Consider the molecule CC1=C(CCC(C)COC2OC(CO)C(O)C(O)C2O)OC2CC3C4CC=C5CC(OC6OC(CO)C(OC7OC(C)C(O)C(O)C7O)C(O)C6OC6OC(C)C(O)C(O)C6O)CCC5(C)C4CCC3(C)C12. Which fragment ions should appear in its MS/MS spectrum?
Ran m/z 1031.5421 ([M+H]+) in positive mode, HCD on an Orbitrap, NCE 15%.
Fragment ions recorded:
strong (>30%): 415.3227 129.0546 [C6H9O3+] 85.0282 [C4H5O2+] 293.1245 271.2071 253.1957 239.0919 147.0652 [C6H11O4+]
medium (5-30%): 111.0441 [C6H7O2+] 257.1043 397.3111 275.1133 309.1191 71.0489 [C4H7O+]
